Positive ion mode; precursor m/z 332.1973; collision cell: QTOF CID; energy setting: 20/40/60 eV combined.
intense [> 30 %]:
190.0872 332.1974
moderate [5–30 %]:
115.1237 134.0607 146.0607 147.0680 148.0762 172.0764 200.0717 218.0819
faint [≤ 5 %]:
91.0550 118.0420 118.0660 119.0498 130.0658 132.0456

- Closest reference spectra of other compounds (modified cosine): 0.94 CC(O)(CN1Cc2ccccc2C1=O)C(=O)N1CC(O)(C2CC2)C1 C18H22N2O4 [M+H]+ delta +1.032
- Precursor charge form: [M+H]+
- Formulas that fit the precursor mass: C18H25N3O3 (+1.3 ppm), C13H26ClN7O (+3.9 ppm), C13H23F2N7O (-9.6 ppm); 24 CHNOPSFCl formulas within 10 ppm
- Deduce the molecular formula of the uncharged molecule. C18H25N3O3
- Groups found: amide, lactam, alcohol, tertiary amine, benzene ring
- Best-matching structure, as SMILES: CN1CCCN(C(=O)C(C)(O)CN2Cc3ccccc3C2=O)CC1
